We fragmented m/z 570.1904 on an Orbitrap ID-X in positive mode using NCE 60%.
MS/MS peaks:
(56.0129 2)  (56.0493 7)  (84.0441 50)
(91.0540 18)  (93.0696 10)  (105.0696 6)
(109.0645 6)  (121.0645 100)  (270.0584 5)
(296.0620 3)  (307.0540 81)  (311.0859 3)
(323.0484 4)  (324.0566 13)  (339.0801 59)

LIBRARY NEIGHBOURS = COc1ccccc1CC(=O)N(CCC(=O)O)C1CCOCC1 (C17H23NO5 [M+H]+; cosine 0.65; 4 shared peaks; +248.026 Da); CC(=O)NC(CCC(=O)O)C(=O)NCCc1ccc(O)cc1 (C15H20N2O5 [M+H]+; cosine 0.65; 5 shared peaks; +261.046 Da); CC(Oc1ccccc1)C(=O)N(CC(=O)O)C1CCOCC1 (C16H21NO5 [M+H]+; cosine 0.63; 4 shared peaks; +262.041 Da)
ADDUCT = [M+H]+
FORMULA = C28H31N3O8S
GROUPS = carboxylic acid; methoxy; benzene ring; thiophene; pyrimidine
NAME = Firsocostat
SMILES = COc1ccccc1C(Cn1c(=O)n(C(C)(C)C(=O)O)c(=O)c2c(C)c(-c3ncco3)sc21)OC1CCOCC1
